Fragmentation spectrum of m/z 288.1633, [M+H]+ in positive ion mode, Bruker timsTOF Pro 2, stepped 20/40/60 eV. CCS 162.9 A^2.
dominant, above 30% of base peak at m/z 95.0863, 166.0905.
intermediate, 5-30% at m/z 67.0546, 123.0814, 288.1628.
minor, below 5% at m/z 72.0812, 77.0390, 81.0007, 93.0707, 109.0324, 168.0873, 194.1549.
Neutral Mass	287.1555
Precursor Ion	C14H26NO3S+
Fragments	166.0905 C6H16NO2S+, 123.0814 C8H11O+, 95.0863 C7H11+
Formula	C14H25NO3S
Rdbe	3
Groups	amide
Smiles	CCS(=O)(=O)CC(C)N(C)C(=O)C1CC2CCC1C2
